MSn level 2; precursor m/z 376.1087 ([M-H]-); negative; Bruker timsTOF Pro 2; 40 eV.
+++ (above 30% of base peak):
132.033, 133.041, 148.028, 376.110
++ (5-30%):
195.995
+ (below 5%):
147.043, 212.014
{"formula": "C16H19N5O4S", "groups": "sulfonamide, benzene ring, imidazole, pyrazole", "smiles": "Cn1cc(C2OCCCC2NS(=O)(=O)c2ccc3[nH]c(=O)[nH]c3c2)cn1", "name": "N-[(2R,3S)-2-(1-methyl-1H-pyrazol-4-yl)oxan-3-yl]-2-oxo-2,3-dihydro-1H-1,3-benzodiazole-5-sulfonamide"}
